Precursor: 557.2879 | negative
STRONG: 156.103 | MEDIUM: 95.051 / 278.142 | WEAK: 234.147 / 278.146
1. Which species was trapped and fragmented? [2M-H]-
2. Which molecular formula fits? C15H21NO4
3. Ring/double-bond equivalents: 6
4. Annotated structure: O=C(CCc1ccco1)NC1(C(=O)O)CCCCCC1
5. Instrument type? Bruker timsTOF Pro 2
6. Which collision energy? 60 eV
7. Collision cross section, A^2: 238.3
